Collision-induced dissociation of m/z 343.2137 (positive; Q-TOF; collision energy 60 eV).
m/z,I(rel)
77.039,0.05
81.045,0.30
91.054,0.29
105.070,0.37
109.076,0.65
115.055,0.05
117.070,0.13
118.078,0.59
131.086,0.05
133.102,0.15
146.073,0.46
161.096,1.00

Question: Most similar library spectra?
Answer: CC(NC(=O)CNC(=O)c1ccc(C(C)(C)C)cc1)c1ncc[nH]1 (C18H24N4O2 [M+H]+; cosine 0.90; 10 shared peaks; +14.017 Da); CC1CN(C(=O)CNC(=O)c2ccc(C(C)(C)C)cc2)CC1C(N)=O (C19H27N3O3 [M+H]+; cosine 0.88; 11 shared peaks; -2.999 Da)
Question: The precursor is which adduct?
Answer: [M+H]+
Question: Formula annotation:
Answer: C19H26N4O2
Question: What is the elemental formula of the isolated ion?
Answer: C19H27N4O2+
Question: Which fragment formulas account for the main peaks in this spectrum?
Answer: 161.096 C11H13O+; 146.073 C8H8N3+; 133.102 C10H13+; 118.078 C9H10+; 117.070 C9H9+; 109.076 C6H9N2+; 81.045 C4H5N2+; 77.039 C6H5+
Question: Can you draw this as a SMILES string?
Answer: CCn1ccnc1CNC(=O)CNC(=O)c1ccc(C(C)(C)C)cc1
Question: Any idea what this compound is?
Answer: 2-[(4-tert-butylphenyl)formamido]-N-[(1-ethyl-1H-imidazol-2-yl)methyl]acetamide
